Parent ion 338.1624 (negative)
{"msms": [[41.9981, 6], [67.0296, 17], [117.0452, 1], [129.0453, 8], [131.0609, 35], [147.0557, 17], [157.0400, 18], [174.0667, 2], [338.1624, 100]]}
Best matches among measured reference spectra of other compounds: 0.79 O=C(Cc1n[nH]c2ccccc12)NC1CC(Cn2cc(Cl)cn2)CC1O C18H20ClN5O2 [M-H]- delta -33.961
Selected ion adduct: [M-H]-
Elemental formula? C18H21N5O2
Top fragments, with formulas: 157.0400 C9H5N2O-, 147.0557 C8H7N2O-, 131.0609 C8H7N2-, 129.0453 C8H5N2-, 67.0296 C3H3N2-
Precursor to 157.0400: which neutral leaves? C9H15N3O
Is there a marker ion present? 41.9981 = cyanate
Detected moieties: amide, alcohol, pyridine, pyrazole
In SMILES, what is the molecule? n1cccn1CC1CC(O)C(NC(=O)Cc2c[nH]c3cccnc23)C1
Instrument: Orbitrap ID-X
Collision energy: NCE 20/45/60 merged
